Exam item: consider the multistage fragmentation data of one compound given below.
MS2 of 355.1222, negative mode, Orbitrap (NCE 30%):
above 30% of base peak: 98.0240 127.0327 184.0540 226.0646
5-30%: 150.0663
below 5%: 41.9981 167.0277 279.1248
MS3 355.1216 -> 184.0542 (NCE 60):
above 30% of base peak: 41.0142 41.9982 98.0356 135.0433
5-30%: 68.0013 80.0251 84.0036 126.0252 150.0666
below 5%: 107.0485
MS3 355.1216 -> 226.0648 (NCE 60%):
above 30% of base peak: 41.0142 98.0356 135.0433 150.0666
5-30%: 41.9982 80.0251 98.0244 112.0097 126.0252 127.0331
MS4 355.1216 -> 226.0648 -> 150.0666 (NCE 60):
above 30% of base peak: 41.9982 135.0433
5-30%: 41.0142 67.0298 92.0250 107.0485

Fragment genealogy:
C18H19N4O2S- -(C11H9NO)-> C7H10N3OS-
C18H19N4O2S- -(C9H7N)-> C9H12N3O2S-
ADDUCT: [M-H]-
FORMULA: C18H20N4O2S
SMILES: CC(=O)NC(Cc1c[nH]c2ccccc12)C(=O)Nc1nc(C)c(C)s1
